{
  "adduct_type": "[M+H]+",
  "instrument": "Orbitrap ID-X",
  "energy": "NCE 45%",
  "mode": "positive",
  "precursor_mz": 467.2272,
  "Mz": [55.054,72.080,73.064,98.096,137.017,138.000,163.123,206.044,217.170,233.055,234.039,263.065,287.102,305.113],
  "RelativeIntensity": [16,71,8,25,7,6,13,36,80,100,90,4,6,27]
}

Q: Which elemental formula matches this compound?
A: C26H31FN4OS
Q: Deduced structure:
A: O=C(Cc1csc(Cc2ccc(F)cc2)n1)NCCCCN1CCN(c2ccccc2)CC1
